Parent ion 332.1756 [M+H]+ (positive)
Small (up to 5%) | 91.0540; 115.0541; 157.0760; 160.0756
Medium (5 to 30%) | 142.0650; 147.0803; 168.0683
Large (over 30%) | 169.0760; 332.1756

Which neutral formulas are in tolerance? C21H21N3O (-0.4 ppm), C10H26FN5O4S (-1.9 ppm), C8H26ClN9OS (+4.1 ppm); 18 CHNOPSFCl formulas within 5 ppm. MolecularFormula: C21H21N3O. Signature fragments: 91.0540 = benzyl/tropylium. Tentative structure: CCCc1ccc(C(=O)NCc2cccnc2-c2ccncc2)cc1. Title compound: N-([2,4'-bipyridin]-3-ylmethyl)-4-propylbenzamide. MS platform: Orbitrap ID-X. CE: stepped or merged NCE 20/45/60.
